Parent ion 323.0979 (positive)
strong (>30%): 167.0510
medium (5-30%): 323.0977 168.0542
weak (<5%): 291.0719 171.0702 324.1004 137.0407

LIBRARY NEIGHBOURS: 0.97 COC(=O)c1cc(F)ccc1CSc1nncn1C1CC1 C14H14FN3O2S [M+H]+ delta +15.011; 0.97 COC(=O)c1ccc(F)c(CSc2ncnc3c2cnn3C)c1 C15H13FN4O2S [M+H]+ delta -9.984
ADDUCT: [M+H]+
CANDIDATE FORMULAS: C9H18F4N4S2 (-0.9 ppm), C8H21Cl2FN6S (-1.0 ppm), C14H15FN4O2S (+2.0 ppm), C11H14ClF3N6 (-4.4 ppm); 72 CHNOPSFCl formulas within 10 ppm
FORMULA: C14H15FN4O2S
FRAGMENTS: 291.0719 C13H12FN4OS+; 171.0702 C6H11N4S+; 167.0510 C9H8FO2+
SMILES: COC(=O)c1cc(F)ccc1CSc1nnc(N)n1C1CC1
NAME: methyl 2-{[(5-amino-4-cyclopropyl-4H-1,2,4-triazol-3-yl)sulfanyl]methyl}-5-fluorobenzoate
INSTRUMENT: Bruker timsTOF Pro 2
COLLISION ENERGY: 20 eV
CCS: 169.4
